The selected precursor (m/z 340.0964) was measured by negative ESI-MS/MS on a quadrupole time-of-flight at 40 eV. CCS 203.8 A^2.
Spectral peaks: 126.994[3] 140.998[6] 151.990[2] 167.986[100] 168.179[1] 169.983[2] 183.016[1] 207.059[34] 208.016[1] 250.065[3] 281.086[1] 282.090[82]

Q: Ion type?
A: [M-H]-
Q: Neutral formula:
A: C16H20ClNO5
Q: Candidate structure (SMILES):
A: c1cc(OCC(=O)O)c(Cl)cc1NC(=O)C1(OC)CCCCC1
Q: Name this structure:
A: 2-[2-chloro-4-(1-methoxycyclohexaneamido)phenoxy]acetic acid
